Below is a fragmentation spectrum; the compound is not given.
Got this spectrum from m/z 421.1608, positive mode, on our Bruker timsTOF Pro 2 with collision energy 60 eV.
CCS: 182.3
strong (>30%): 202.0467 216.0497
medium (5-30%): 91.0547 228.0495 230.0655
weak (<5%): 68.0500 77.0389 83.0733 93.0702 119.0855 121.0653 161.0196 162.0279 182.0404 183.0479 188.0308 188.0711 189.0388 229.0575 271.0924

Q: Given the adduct [M+H]+, what is the neutral mass? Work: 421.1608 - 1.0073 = 420.1535 Da.
Accurate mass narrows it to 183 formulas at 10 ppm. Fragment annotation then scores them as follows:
C15H21N10O3P -0.1 ppm, 100%
C16H21ClN10O2 -0.5 ppm, 100%
C20H24N2O8 +0.6 ppm, 100%
C21H28N2O3S2 -1.5 ppm, 100%
C19H19F3N6O2 +3.2 ppm, 100%
Coverage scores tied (C19H19F3N6O2, C20H24N2O8); formula set to C19H19F3N6O2 (+3.2 ppm, RDBE 12).
Product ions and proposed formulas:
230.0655 C8H7F3N5+, loss of C11H13NO2
228.0495 C8H5F3N5+, loss of C11H15NO2
216.0497 C7H5F3N5+, loss of C12H15NO2
121.0653 C8H9O+, loss of C11H11F3N6O
91.0547 C7H7+, loss of C12H13F3N6O2
Confirmed: Cc1ccc(OCC(=O)N2CCN(c3cc(C(F)(F)F)nc4ncnn34)CC2)cc1 (C19H19F3N6O2).
